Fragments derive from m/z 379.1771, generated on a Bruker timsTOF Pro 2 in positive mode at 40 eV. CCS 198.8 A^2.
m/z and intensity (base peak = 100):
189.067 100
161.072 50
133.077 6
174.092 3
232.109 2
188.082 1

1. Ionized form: [M+H]+
2. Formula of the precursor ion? C21H23N4O3+
3. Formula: C21H22N4O3
4. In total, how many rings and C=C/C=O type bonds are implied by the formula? 13
5. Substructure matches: amide, lactam, aniline nitrogen, benzene ring
6. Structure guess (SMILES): CC1CC(NC(=O)c2ccc3oc(N(C)C)nc3c2)C(=O)N1c1ccccc1
